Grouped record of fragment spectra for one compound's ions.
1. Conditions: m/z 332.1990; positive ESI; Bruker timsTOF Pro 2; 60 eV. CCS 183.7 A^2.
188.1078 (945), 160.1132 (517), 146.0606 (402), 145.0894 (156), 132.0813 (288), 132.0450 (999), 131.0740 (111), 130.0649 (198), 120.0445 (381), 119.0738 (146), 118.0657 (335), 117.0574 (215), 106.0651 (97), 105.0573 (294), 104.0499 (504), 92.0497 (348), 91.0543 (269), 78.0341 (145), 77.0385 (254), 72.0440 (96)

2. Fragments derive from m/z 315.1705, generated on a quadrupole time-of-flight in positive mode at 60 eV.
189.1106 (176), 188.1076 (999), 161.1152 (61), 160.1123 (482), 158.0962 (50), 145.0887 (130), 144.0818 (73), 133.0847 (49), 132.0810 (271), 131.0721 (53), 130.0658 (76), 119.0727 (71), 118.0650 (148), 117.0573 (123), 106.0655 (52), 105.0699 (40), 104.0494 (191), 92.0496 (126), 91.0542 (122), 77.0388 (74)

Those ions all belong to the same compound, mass 331.1917 from 332.1990 as [M+H]+, 331.1898 from 315.1705 as [M+H-NH3]+.
{"formula": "C18H25N3O3", "fragments": "from the [M+H]+ precursor, 188.1078 C12H14NO+, 160.1132 C11H14N+, 146.0606 C9H8NO+, 132.0450 C8H6NO+, 104.0499 C7H6N+", "name": "(2S,4S)-4-methoxy-1-[4-(piperidin-1-yl)benzoyl]pyrrolidine-2-carboxamide", "smiles": "C1CCN(c2ccc(C(=O)N3CC(OC)CC3C(N)=O)cc2)CC1"}
